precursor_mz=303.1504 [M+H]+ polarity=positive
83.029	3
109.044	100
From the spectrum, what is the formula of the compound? C17H19FN2O2
What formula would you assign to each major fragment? 109.044 C7H6F+
Which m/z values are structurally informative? 109.044 = fluorobenzyl
State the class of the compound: Amino acids, peptides, and analogues
Compound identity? Safinamide
Proposed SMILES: C(C)(NCc1ccc(OCc2cccc(F)c2)cc1)C(N)=O
Which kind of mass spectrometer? Orbitrap ID-X
Collision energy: NCE 60%
